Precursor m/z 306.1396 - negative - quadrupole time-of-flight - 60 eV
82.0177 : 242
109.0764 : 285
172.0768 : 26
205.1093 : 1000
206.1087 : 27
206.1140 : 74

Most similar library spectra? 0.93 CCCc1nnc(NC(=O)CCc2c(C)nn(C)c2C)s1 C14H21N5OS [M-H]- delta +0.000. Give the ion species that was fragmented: [M-H]-. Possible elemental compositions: C14H21N5OS (+0.6 ppm), C15H22N3O2P (+6.2 ppm), C10H21N5O6 (-7.5 ppm), C16H19F2N3O (-8.9 ppm); 23 CHNOPSFCl formulas within 10 ppm. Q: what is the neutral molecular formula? C14H21N5OS. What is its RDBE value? 7. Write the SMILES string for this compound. C(=O)(CCc1c(C)nn(C)c1C)Nc1nnc(C(C)C)s1. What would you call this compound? N-[5-(propan-2-yl)-1,3,4-thiadiazol-2-yl]-3-(1,3,5-trimethyl-1H-pyrazol-4-yl)propanamide.
